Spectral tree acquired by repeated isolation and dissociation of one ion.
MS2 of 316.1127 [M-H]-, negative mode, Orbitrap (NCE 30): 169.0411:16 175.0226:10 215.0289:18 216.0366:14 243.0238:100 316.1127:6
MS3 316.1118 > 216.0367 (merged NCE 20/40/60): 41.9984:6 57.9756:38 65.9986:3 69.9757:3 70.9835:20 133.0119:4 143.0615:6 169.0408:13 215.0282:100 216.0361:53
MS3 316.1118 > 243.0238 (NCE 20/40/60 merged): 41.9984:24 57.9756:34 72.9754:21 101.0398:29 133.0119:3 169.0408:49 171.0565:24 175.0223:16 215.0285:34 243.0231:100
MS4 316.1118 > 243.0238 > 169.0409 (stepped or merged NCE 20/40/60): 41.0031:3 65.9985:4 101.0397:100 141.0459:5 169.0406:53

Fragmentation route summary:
C16H18N3O2S- -(C5H10NO)-> C11H8N2OS-
C16H18N3O2S- -(C4H11N)-> C12H7N2O2S- -(C2H2OS)-> C10H5N2O-
- Candidate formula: C16H19N3O2S
- Best-matching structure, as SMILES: CCN(CC)C(=O)CSc1nc(=O)cc(-c2ccccc2)[nH]1
